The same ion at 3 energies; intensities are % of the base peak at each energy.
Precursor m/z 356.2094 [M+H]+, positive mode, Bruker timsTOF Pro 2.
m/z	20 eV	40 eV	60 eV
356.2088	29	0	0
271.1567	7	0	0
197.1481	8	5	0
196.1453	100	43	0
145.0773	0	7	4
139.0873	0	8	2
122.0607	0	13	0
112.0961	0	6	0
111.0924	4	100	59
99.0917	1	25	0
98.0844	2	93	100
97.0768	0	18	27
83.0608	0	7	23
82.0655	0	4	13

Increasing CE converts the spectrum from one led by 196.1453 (C10H18N3O+) to one led by 98.0844 (C5H10N2+).
{"fragments": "196.1453 C10H18N3O+; 122.0607 C7H8NO+; 111.0924 C6H11N2+; 98.0844 C5H10N2+; 97.0768 C5H9N2+; 83.0608 C4H7N2+; 82.0655 C5H8N+", "formula": "C19H25N5O2", "smiles": "Cc1ccc(-c2noc(CN3CCN(CC(=O)NC4CC4)CC3)n2)cc1"}
